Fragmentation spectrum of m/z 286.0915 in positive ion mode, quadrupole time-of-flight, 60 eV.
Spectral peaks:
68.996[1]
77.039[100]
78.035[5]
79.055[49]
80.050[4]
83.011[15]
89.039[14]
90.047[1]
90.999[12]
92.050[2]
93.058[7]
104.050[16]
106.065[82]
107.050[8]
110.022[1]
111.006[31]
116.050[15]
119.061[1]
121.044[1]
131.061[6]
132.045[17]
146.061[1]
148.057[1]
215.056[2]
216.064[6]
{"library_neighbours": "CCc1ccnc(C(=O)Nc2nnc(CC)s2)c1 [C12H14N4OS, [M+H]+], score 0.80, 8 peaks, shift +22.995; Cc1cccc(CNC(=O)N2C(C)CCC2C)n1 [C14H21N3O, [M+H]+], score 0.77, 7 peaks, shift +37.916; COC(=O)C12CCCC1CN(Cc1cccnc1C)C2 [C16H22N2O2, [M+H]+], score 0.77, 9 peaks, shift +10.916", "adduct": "[M+H]+", "formula": "C11H10F3N5O", "fragments": "216.064 C10H9F3NO+, 132.045 C8H6NO+, 116.050 C8H6N+, 111.006 C3H2F3O+, 106.065 C7H8N+, 104.050 C7H6N+, 90.999 C3HF2O+, 83.011 C2H2F3+", "smiles": "O=C(CC(F)(F)F)Nc1cccc(Cc2nn[nH]n2)c1"}
